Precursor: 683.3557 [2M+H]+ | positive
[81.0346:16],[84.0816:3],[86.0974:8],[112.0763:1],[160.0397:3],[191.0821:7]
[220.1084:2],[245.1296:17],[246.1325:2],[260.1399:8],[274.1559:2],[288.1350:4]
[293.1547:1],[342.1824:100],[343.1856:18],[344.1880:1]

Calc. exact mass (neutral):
341.1739
Best-fit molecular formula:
C19H23N3O3
Structure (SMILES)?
CN(C(=O)NCc1cccc(C(=O)NCc2ccco2)c1)C1CCC1
MS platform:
Bruker timsTOF Pro 2
Energy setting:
20/40/60 eV combined
Collision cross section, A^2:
249.1
